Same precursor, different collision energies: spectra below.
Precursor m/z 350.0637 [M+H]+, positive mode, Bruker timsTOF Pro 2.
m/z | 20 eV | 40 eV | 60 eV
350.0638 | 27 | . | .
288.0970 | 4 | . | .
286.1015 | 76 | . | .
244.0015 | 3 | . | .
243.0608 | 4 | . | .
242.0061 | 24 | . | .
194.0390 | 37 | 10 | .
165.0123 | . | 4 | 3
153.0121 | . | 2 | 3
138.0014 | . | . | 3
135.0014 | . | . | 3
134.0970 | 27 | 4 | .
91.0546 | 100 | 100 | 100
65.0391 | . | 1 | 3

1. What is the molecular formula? C15H15N3O3S2
2. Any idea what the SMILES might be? c1ccccc1CS(=O)(=O)N(C)Cc1nc2ccsc2c(=O)[nH]1
3. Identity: N-methyl-N-({4-oxo-3H,4H-thieno[3,2-d]pyrimidin-2-yl}methyl)-1-phenylmethanesulfonamide
